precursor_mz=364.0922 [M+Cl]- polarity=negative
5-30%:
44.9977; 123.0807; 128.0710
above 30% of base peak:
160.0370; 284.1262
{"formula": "C16H18F3NO3", "fragments": "284.1262 C15H17F3NO-, 160.0370 C7H5F3N-, 128.0710 C6H10NO2-", "rdbe": "7", "instrument": "Orbitrap ID-X", "collision_energy": "60% (normalized)"}
